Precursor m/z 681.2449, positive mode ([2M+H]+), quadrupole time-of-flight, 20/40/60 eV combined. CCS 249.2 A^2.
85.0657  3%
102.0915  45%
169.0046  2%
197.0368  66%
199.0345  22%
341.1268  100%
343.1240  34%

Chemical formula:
C16H21ClN2O4
Groups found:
urea; benzene ring; aryl chloride
Identify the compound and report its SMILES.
O=C(NCc1cc(Cl)c2c(c1)OCCCO2)NCC1CCOC1
